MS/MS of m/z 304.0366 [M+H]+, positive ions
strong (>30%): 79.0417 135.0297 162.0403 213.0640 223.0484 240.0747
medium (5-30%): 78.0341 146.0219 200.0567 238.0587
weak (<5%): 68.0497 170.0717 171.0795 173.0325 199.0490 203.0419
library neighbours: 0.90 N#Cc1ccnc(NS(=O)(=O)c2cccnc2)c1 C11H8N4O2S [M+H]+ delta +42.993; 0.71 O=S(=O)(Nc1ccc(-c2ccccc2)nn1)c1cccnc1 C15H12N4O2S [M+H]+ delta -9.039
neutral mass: 303.0289
formula: C11H8F3N3O2S
fragments: 146.0219 C6H3F3N+, 79.0417 C5H5N+, 78.0341 C5H4N+
name: N-[4-(trifluoromethyl)pyridin-2-yl]pyridine-3-sulfonamide
smiles: O=S(=O)(Nc1cc(C(F)(F)F)ccn1)c1cccnc1
instrument: Bruker timsTOF Pro 2
collision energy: 40 eV
ccs: 167.3
